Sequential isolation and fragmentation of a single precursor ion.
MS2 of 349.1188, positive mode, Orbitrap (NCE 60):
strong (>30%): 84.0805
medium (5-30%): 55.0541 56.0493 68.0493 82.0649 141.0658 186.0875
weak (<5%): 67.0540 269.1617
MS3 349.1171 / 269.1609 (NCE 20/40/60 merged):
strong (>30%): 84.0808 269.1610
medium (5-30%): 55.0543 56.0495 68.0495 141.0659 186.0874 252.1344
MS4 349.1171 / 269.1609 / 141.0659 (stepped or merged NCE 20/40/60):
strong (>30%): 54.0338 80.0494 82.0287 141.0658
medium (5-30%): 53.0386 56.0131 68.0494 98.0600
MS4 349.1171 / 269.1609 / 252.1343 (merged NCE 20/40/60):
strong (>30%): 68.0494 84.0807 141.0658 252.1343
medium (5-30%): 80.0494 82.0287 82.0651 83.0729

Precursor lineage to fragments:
C12H21N4O6S+, minus O3S gives C12H21N4O3+, minus C6H12N2O gives C6H9N2O2+
C12H21N4O6S+, minus O3S gives C12H21N4O3+, minus H3N gives C12H18N3O3+
In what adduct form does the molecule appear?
[M+H]+
Top-ranked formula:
C12H20N4O6S
Which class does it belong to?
Organic acids and derivatives > Carboxylic acids and derivatives
Library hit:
Relebactam
In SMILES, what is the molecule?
C1C2CCC(C(=O)NC3CCNCC3)N1C(=O)N2OS(=O)(=O)O
